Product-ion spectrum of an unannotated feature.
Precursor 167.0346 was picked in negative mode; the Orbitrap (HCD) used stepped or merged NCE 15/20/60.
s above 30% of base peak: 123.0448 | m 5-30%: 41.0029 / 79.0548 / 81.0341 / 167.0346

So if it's [M-H]-, the molecule itself is 167.0346 + 1.0073 = 168.0419 Da.
Tolerance 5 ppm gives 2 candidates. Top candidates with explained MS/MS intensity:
C6H10F2OS -1.0 ppm, 37%
C8H8O4 -2.3 ppm, 100%
The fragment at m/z 123.0448 argues against C6H10F2OS, since only C8H8O4 gives a fit, namely C7H7O2-.
The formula C8H8O4 best accounts for the observed fragments, at -2.3 ppm and RDBE 5.
Product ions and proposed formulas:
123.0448 C7H7O2-, loss of carbon dioxide (CO2)
81.0341 C5H5O-, loss of C3H2O3
79.0548 C6H7-, loss of C2O4
Here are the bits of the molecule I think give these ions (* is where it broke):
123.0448 *c1c(C)cc(=O)oc1C
Candidate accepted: Cc1cc(=O)oc(C)c1C(=O)O, C8H8O4.
Q: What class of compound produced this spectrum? Carboxylic acids and derivatives
